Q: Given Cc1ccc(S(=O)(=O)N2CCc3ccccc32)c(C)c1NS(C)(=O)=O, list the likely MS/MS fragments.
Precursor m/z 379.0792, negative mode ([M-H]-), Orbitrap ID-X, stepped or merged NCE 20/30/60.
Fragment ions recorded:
+++ [>30%] | 78.9853 / 150.0550 / 197.0503 / 379.0771
++ [5-30%] | 63.9618 / 108.0447 / 134.0605 / 182.0275
